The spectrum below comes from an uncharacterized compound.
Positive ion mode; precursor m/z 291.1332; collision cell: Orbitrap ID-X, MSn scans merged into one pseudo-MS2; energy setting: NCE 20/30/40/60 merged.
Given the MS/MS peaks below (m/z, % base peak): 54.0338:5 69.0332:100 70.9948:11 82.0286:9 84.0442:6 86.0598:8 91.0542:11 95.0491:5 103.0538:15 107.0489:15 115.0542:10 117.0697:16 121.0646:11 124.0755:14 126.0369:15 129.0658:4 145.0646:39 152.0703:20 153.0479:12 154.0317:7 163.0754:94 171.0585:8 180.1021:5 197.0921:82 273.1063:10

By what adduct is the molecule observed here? [M+H]+. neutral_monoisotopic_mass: 290.1267. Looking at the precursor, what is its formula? C15H19N2O4+. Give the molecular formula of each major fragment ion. 197.0921 C9H13N2O3+; 163.0754 C10H11O2+; 152.0703 C8H10NO2+; 145.0646 C10H9O+; 117.0697 C9H9+; 107.0489 C7H7O+; 103.0538 C8H7+; 69.0332 C4H5O+. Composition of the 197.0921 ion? C9H13N2O3+. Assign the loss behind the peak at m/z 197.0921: C6H6O. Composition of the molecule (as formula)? C15H18N2O4. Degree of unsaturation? 8. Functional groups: amide; imide; benzene ring. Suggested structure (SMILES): O=C1CCC(NC(=O)CCCOc2ccccc2)C(=O)N1.
